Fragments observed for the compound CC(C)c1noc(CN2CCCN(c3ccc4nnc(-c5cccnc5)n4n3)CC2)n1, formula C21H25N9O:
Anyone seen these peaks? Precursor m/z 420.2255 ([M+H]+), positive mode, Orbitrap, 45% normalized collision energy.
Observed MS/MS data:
308.1619 36 C16H18N7+
265.1197 100 C14H13N6+
251.1041 4 C13H11N6+
239.1040 9 C12H11N6+
213.0884 2 C10H9N6+
198.0776 2 C10H8N5+
133.0759 10
111.0915 2 C6H11N2+
96.0806 3 C6H10N+
70.0649 3 C4H8N+
58.0650 2 C3H8N+
